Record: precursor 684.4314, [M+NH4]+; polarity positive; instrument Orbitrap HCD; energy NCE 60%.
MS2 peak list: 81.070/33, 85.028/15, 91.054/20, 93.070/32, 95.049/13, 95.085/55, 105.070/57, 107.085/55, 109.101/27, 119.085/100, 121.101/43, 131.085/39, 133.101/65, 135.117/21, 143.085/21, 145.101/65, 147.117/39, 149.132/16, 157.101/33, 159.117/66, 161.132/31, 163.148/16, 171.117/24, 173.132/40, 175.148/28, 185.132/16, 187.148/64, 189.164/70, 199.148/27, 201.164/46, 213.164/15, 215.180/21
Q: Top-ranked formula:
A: C36H58O11
Q: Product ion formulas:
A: 189.164 C14H21+, 159.117 C12H15+, 119.085 C9H11+
Q: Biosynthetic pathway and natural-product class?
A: Terpenoids > Triterpenoids > Oleanane triterpenoids
Q: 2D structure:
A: C1C=C2C3CC(C)(C)CCC3(C(=O)O)CCC2(C)C2(C)CC(O)C3C(C)(CO)C(OC4OC(CO)C(O)C(O)C4O)C(O)CC3(C)C12
Q: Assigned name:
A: 3-(Hexopyranosyloxy)-2,6,23-trihydroxyolean-12-en-28-oic acid
